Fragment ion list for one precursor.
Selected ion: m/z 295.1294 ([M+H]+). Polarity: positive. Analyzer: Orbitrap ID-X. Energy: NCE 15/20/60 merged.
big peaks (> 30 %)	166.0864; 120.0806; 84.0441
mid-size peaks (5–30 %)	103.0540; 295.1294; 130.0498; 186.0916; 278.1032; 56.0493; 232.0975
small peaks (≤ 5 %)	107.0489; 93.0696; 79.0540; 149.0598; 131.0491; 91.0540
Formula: C14H18N2O5
Class: Amino acids, peptides, and analogues
Smiles: NC(CCC(=O)NC(Cc1ccccc1)C(=O)O)C(=O)O
Name: H-gamma-glu-phe-oh
Reported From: Allium sativum, Allium cepa
